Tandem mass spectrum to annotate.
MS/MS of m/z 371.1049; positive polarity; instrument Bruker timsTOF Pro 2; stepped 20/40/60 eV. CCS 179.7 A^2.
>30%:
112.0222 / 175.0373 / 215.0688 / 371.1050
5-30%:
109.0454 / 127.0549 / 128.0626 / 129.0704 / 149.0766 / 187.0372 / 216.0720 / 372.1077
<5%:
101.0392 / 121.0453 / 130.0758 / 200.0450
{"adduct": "[M+H]+", "neutral_mass": "370.0963", "precursor_ion": "C17H18F3N2O2S+", "formula": "C17H17F3N2O2S", "rdbe": "9", "smiles": "CC(NC(=O)C1(c2cccc(OC(F)(F)F)c2)CCC1)c1nccs1"}
